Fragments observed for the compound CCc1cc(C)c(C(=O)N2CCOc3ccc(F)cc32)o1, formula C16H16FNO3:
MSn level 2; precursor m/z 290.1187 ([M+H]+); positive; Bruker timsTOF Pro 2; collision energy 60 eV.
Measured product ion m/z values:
**Large (30-100%)** 137.060
**Medium (5-30%)** 66.047; 77.039; 79.055; 81.071; 83.030; 94.042; 97.045; 104.050; 111.024; 122.036; 124.056
Collision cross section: 163.0
